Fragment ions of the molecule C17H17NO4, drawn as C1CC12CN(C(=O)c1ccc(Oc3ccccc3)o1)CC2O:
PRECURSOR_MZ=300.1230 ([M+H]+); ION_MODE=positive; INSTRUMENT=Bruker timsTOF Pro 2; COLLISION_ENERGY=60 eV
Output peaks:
77.0396	100	C6H5+
103.0549	34
111.0087	3	C5H3O3+
131.0497	18	C9H7O+
187.0396	7	C11H7O3+
